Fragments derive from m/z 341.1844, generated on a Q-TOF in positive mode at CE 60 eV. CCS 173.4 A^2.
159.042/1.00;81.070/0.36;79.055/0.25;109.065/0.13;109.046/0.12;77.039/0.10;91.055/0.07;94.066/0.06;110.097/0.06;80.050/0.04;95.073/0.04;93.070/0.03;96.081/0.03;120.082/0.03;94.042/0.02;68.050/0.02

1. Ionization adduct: [M+H]+
2. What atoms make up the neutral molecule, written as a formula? C18H23F3N2O
3. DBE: 7
4. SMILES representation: c1cc(CC(C)NC(=O)C2CC23CCNCC3)ccc1C(F)(F)F
